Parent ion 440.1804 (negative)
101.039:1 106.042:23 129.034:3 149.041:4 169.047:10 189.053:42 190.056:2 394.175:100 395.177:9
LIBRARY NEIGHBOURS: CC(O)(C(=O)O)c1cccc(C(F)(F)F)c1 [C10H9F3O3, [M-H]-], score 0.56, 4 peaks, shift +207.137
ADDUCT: [M+HCOO]-
CANDIDATE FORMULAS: C20H24F3N3O2 (+0.3 ppm), C17H26ClN7O2 (-3.7 ppm), C22H31Cl2NO (+9.9 ppm); 84 CHNOPSFCl formulas within 10 ppm
FORMULA: C20H24F3N3O2
PRECURSOR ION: C21H25F3N3O4-
SMILES: CC(C)n1ncc2c1C(NC(=O)Cc1cccc(OCC(F)(F)F)c1)CCC2
INSTRUMENT: Bruker timsTOF Pro 2
COLLISION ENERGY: stepped 20/40/60 eV
CCS: 197.1
